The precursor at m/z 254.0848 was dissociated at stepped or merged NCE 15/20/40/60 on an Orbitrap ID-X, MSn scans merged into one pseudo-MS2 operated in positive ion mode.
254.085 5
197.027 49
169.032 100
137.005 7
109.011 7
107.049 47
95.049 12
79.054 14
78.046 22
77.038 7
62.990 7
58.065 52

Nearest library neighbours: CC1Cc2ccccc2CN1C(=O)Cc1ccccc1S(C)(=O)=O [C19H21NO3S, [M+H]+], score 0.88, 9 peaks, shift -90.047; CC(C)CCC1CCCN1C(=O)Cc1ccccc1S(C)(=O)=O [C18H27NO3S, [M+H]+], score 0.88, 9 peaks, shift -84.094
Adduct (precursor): [M+H]+
Suggest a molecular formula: C12H15NO3S
Precursor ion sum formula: C12H16NO3S+
Output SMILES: CS(=O)(=O)c1ccccc1CC(=O)NC1CC1
